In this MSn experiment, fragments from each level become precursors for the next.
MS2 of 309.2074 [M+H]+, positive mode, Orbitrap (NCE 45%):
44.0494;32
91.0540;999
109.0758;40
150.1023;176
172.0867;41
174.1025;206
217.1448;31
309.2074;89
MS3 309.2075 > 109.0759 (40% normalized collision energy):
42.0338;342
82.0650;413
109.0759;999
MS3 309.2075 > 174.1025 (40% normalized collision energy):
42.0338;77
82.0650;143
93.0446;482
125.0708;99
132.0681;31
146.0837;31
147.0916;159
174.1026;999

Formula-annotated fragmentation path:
C19H25N4+ -(C13H16N2)-> C6H9N2+
C19H25N4+ -(C9H13N)-> C10H12N3+
What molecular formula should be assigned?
C19H24N4
Structure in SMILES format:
Cc1cc(C)nc(N2CC3CN(Cc4ccccc4)CC3C2)n1
